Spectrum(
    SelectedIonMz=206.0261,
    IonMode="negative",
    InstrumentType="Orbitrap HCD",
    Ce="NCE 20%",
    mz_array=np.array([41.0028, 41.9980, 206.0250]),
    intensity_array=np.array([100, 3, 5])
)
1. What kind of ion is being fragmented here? [M-H]-
2. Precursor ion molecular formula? C10H5FNO3-
3. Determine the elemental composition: C10H6FNO3
4. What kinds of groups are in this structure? carboxylic acid; benzene ring; aryl fluoride
5. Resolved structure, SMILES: O=C(O)c1cc(-c2ccccc2F)no1
